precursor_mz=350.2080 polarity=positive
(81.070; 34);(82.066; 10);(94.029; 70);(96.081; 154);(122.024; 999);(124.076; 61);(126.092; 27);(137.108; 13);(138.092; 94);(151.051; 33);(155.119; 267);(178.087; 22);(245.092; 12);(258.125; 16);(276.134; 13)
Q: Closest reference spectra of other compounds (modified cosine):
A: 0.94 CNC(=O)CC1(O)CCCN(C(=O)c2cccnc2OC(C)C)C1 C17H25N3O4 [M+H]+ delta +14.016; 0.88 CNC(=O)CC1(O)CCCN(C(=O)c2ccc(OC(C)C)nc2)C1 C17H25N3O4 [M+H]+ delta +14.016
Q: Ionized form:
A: [M+H]+
Q: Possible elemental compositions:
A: C18H27N3O4 (+1.6 ppm), C19H23N7 (-2.2 ppm), C18H28ClN5 (-7.4 ppm); 29 CHNOPSFCl formulas within 10 ppm
Q: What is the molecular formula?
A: C18H27N3O4
Q: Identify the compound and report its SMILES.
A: CNC(=O)CC1(O)CCCN(C(=O)c2cccnc2OCC(C)C)C1
Q: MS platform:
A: Bruker timsTOF Pro 2
Q: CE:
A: 40 eV
Q: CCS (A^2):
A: 182.3
